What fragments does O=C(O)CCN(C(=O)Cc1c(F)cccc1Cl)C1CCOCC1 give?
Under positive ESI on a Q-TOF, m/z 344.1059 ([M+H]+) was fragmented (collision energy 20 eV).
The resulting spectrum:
strong (>30%): 174.1131 242.0387 260.0491 326.0964 344.1064
medium (5-30%): 114.0918 143.0064 284.0853
